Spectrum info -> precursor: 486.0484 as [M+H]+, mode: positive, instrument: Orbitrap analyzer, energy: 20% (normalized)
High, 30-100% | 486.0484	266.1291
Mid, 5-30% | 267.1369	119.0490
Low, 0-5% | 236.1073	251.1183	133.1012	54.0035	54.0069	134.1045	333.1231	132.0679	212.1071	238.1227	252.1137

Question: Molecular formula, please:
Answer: C22H20BrN3O3S
Question: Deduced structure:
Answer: CC(=NNS(=O)(=O)c1ccc(Br)cc1)c1ccc(NC(=O)c2ccccc2C)cc1
